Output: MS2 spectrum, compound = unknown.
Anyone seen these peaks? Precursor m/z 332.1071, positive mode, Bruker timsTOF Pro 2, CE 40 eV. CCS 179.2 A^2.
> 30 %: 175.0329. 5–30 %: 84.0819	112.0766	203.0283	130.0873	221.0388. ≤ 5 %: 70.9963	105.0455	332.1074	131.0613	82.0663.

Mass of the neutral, [M+H]+ basis: 332.1071 - 1.0073 = 331.0998 Da
My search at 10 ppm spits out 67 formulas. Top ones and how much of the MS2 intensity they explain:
C16H17N3O3S +2.3 ppm, 100%
C12H16F2N5O2P -3.5 ppm, 100%
C12H21F3NO2PS +4.7 ppm, 100%
C10H18N7O2PS +5.4 ppm, 100%
C13H15F2N3O5 +5.6 ppm, 100%
In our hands C16H17N3O3S and C13H15F2N3O5 covered the product ions equally; we went with C16H17N3O3S (+2.3 ppm, RDBE 10).
Subformula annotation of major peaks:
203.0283 C10H7N2OS+, loss of C6H11NO2
175.0329 C9H7N2S+, loss of C7H11NO3
130.0873 C6H12NO2+, loss of C10H6N2OS
112.0766 C6H10NO+, loss of C10H8N2O2S
84.0819 C5H10N+, loss of C11H8N2O3S
Bond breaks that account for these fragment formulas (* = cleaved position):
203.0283 *C(=O)Cc1csc(-c2cccnc2)n1
175.0329 *Cc1csc(-c2cccnc2)n1
130.0873 *N1CCC(C)(C(=O)O)C1
84.0819 *N1CCC(*)(C)C1
The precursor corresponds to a C16H17N3O3S species with structure CC1(C(=O)O)CCN(C(=O)Cc2csc(-c3cccnc3)n2)C1.
